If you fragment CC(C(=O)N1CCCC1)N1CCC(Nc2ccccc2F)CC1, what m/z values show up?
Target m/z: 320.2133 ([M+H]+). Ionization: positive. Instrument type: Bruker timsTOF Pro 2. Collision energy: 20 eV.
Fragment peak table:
84.081 6
110.097 10
112.112 4
164.088 7
209.165 44
221.145 100
320.214 95
